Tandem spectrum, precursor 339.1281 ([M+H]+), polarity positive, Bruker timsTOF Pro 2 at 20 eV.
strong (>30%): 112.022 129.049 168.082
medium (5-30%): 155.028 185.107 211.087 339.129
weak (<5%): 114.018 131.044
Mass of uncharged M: 338.1201
Which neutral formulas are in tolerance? C18H18N4OS (+2.0 ppm), C17H23ClN2OS (-3.4 ppm), C20H16F2N2O (-6.6 ppm); 69 CHNOPSFCl formulas within 10 ppm
Composition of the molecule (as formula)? C18H18N4OS
Which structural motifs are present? urea, benzene ring, pyridine, thiazole
SMILES: Cc1nc(CNC(=O)NC(c2ccccc2)c2ccncc2)cs1
